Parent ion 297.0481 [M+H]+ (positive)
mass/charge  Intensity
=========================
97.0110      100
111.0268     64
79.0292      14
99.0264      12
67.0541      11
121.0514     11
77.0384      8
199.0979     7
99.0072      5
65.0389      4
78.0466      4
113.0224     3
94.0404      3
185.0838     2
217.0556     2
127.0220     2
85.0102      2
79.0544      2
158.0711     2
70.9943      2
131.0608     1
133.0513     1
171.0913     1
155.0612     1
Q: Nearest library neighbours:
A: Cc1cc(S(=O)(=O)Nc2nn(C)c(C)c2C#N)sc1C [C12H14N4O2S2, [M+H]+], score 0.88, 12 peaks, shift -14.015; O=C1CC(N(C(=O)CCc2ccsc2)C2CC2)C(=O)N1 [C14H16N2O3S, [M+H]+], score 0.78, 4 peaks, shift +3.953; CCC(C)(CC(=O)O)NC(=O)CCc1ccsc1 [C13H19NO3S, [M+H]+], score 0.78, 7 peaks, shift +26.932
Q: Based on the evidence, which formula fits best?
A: C11H12N4O2S2
Q: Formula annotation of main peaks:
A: 121.0514 C5H5N4+; 111.0268 C6H7S+; 99.0264 C5H7S+; 97.0110 C5H5S+; 79.0292 C4H3N2+
Q: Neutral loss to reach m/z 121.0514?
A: C6H8O2S2
Q: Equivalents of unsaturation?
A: 8
Q: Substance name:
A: N-(4-cyano-1-methyl-1H-pyrazol-3-yl)-4,5-dimethylthiophene-2-sulfonamide
Q: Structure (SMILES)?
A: Cc1cc(S(=O)(=O)Nc2nn(C)cc2C#N)sc1C
Q: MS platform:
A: Bruker timsTOF Pro 2
Q: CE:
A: 60 eV
Q: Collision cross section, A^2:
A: 169.1
